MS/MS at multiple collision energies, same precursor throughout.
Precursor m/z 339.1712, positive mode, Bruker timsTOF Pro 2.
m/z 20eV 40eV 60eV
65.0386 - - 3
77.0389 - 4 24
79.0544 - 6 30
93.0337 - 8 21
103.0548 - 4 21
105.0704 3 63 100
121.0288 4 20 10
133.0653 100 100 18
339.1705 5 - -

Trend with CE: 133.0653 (C9H9O+) dominant early, 105.0704 (C8H9+) dominant late.
So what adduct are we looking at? [M+H]+
Provide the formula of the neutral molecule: C20H22N2O3
Assigned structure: c1(C(=O)N2CCN(C(=O)c3cccc(O)c3)CC2)cccc(C)c1C
